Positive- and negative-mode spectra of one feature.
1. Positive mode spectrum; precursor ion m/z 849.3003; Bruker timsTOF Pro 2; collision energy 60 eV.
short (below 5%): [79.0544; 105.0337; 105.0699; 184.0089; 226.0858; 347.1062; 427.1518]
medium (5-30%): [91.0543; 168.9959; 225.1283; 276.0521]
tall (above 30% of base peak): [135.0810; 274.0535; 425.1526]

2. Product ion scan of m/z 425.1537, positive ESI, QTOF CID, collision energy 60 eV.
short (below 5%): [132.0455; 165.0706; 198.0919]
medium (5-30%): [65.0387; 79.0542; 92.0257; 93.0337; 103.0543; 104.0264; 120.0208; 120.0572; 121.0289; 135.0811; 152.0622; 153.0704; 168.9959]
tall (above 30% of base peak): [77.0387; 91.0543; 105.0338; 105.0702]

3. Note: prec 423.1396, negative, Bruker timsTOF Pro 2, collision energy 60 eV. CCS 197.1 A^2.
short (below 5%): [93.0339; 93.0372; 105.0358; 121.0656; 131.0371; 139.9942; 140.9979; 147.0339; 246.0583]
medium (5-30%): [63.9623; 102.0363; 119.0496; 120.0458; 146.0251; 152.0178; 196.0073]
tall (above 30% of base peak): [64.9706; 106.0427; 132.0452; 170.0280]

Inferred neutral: 424.1465 from 849.3003 as [2M+H]+; 424.1464 from 425.1537 as [M+H]+; 424.1469 from 423.1396 as [M-H]-
What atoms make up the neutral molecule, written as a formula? C23H24N2O4S. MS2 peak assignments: from the [2M+H]+ precursor, 274.0535 C14H12NO3S+, 168.9959 C7H5O3S+, 135.0810 C9H11O+, 105.0699 C8H9+, 91.0543 C7H7+. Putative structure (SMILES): COc1ccccc1CCNC(=O)c1cccc(S(=O)(=O)NCc2ccccc2)c1.
